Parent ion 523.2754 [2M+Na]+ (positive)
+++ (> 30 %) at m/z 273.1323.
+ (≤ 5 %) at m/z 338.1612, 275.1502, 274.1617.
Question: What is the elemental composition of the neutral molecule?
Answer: C12H18N4O2
Question: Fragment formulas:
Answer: 273.1323 C12H18N4NaO2+
Question: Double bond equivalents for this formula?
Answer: 6
Question: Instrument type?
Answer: Bruker timsTOF Pro 2
Question: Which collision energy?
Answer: stepped 20/40/60 eV
Question: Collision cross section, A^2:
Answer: 220.7
